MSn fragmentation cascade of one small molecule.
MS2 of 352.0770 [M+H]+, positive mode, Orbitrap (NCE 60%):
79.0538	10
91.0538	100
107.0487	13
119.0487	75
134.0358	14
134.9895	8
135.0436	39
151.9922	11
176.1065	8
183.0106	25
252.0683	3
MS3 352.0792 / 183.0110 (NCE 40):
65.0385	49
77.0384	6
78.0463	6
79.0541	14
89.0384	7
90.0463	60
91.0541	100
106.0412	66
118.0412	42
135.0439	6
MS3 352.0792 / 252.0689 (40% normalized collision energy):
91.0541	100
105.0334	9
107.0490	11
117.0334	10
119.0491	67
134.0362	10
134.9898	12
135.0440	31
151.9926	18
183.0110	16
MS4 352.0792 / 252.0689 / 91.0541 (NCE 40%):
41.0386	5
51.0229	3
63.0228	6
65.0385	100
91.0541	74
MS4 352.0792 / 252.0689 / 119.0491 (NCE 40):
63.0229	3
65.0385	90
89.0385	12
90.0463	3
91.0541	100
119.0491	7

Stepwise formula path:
C15H18N3O3S2+, minus C7H11N3S gives C8H7O3S+
C15H18N3O3S2+, minus C3H4N2S gives C12H14NO3S+, minus C5H7NO3S gives C7H7+
C15H18N3O3S2+, minus C3H4N2S gives C12H14NO3S+, minus C4H7NO2S gives C8H7O+
1. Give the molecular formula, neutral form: C15H17N3O3S2
2. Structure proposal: Cc1ccc(C(=O)Nc2nccs2)cc1S(=O)(=O)N1CCCC1
